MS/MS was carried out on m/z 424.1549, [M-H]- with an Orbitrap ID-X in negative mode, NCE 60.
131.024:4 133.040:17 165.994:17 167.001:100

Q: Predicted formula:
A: C22H24ClN5O2
Q: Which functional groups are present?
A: tertiary amine, benzene ring, piperidine, imidazole, aryl chloride
Q: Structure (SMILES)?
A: O=c1[nH]c2ccccc2n1CCCN1CCC(n2c(=O)[nH]c3cc(Cl)ccc32)CC1
Q: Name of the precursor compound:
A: domperidone
